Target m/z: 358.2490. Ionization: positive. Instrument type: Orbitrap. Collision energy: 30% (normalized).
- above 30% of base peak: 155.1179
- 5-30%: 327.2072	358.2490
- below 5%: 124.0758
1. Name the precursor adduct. [M+H]+
2. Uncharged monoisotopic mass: 357.2416
3. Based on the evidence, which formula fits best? C21H31N3O2
4. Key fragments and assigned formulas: 327.2072 C20H27N2O2+, 155.1179 C8H15N2O+
5. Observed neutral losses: CH5N (methylamine) to 327.2072
6. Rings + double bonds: 8
7. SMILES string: CNC(=O)C1CCN(CC(=O)N2CCC(Cc3ccccc3)CC2)CC1
